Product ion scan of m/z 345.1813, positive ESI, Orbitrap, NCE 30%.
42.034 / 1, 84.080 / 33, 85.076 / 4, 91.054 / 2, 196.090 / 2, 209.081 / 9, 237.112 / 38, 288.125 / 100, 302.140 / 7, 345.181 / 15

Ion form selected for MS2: [M+H]+
Neutral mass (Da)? 344.1749
Which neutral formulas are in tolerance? C17H26F2N2OS (+1.8 ppm), C20H20N6 (-2.7 ppm), C18H29ClO4 (-4.1 ppm); 26 CHNOPSFCl formulas within 5 ppm
Empirical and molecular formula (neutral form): C20H20N6
Elemental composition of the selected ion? C20H21N6+
Main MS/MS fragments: 302.140 C18H16N5+, 288.125 C17H14N5+, 209.081 C12H9N4+, 85.076 C4H9N2+, 84.080 C5H10N+
Structural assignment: CN1CCN(c2nc3ccccc3c3nc(-c4ccccc4)nn23)CC1
